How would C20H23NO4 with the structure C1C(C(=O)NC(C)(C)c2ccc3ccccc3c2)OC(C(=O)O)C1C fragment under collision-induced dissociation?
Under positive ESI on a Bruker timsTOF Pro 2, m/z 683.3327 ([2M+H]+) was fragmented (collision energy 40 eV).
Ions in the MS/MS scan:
# above 30% of base peak
174.0768 [C7H12NO4+]
# 5-30%
169.1020 [C13H13+] 128.0713 [C6H10NO2+] 342.1696 [C20H24NO4+]
# below 5%
129.0554 [C6H9O3+]
CCS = 252.5
